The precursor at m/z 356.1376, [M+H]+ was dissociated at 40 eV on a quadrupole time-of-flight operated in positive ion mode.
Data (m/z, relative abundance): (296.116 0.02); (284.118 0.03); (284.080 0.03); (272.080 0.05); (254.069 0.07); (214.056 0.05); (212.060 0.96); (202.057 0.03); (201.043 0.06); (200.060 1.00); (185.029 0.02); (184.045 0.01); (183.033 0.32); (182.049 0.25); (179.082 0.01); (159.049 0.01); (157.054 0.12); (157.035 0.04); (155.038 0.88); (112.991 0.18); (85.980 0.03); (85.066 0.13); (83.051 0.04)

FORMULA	C16H22ClN3O4
SMILES	CC(C)c1ncc(Cl)c(C(=O)N(CCC(=O)O)C2CCOCC2)n1
